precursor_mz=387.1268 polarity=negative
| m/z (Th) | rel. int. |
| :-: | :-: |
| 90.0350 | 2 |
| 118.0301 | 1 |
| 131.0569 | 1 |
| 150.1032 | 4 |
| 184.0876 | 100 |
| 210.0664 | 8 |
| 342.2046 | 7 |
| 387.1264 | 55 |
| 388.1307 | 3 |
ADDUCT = [M-H]-
FORMULA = C22H17FN4O2
FRAGMENTS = 210.0664 C12H8N3O-, 184.0876 C11H10N3-
SMILES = O=C(Cc1coc(-c2ccc(F)cc2)n1)Nc1ccccc1Nc1ccncc1
INSTRUMENT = Bruker timsTOF Pro 2
COLLISION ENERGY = stepped 20/40/60 eV
CCS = 202.2
